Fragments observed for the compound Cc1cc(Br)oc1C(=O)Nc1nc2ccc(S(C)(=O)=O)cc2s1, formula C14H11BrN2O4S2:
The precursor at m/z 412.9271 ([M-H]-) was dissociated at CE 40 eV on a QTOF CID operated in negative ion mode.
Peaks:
mz,intensity,formula
78.9198,999,Br-
132.9989,30,C7H3NS-
133.0011,20,
226.0211,34,
226.0285,21,
226.9924,26,
227.0027,42,
277.0065,89,
333.9423,144,C13H7BrN2O2S-
412.9257,155,C14H10BrN2O4S2-
CCS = 188.6
